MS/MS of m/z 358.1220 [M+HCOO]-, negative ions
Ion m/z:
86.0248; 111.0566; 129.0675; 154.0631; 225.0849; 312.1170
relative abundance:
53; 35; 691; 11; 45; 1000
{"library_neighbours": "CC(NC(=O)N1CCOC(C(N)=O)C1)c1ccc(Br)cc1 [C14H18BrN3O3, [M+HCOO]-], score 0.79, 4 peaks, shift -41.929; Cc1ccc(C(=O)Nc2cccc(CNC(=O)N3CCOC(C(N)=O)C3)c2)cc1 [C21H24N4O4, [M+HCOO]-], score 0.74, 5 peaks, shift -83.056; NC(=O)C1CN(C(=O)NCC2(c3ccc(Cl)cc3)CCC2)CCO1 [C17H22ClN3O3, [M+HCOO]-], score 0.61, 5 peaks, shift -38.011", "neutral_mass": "313.1238", "formula": "C14H17F2N3O3", "groups": "amide; urea; benzene ring; morpholine; aryl fluoride", "name": "N4-[1-(2,3-difluorophenyl)ethyl]morpholine-2,4-dicarboxamide", "smiles": "CC(NC(=O)N1CCOC(C(N)=O)C1)c1cccc(F)c1F", "instrument": "Bruker timsTOF Pro 2", "collision_energy": "20 eV", "ccs": "178.5"}
